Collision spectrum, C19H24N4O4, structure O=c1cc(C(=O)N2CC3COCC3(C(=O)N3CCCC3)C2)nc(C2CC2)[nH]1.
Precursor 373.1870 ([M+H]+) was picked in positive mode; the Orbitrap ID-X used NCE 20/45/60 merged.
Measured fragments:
<Mz>68.050 94.065 135.056 181.061 192.077 274.119 302.114 373.186</Mz>
<abundance>100.0 11.6 48.2 26.4 23.4 34.7 14.4 70.8</abundance>
<assignment>"C4H6N+" "C6H8N+" "C7H7N2O+" "C8H9N2O3+" "C9H10N3O2+" "C14H16N3O3+" "C15H16N3O4+" "C19H25N4O4+"</assignment>
